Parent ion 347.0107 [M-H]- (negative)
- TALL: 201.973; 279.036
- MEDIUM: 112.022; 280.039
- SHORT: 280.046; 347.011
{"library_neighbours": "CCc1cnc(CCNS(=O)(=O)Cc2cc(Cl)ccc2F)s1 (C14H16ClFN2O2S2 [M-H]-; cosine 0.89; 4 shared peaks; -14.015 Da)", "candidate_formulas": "C13H6ClFN6O3 (+1.7 ppm), C13H14ClFN2O2S2 (+3.0 ppm), C8H7Cl2FN10O (+4.1 ppm), C8H15Cl2FN6S2 (+5.5 ppm), C12H13ClF4O3S (-8.7 ppm); 142 CHNOPSFCl formulas within 10 ppm", "formula": "C13H14ClFN2O2S2", "rdbe": "7", "groups": "sulfonamide, benzene ring, thiazole, aryl fluoride, aryl chloride", "smiles": "Cc1cnc(CCNS(=O)(=O)Cc2cc(Cl)ccc2F)s1", "instrument": "Bruker timsTOF Pro 2", "collision_energy": "20 eV", "ccs": "183.8"}
